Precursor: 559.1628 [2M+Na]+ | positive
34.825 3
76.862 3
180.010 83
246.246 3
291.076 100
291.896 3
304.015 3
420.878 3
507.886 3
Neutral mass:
268.0882
Neutral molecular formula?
C12H16N2O3S
Chemical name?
1-(2,5-dimethyl-1,3-thiazole-4-carbonyl)piperidine-3-carboxylic acid
2D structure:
C1CCC(C(=O)O)CN1C(=O)c1nc(C)sc1C
Instrument:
Bruker timsTOF Pro 2
Energy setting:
60 eV
Collision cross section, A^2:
220.9
